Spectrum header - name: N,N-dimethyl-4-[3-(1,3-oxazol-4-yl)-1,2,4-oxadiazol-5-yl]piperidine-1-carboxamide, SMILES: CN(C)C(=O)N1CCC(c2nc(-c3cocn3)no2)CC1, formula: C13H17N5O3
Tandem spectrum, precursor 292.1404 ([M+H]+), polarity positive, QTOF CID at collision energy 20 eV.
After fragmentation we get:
30-100%: 247.0831 [C11H11N4O3+]
5-30%: 72.0450 [C3H6NO+],219.0881 [C10H11N4O2+],292.1410 [C13H18N5O3+]
0-5%: 110.0605 [C6H8NO+],136.0149 [C5H2N3O2+],176.0820 [C9H10N3O+],204.0776 [C10H10N3O2+],221.1039 [C10H13N4O2+]
Collision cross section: 161.7
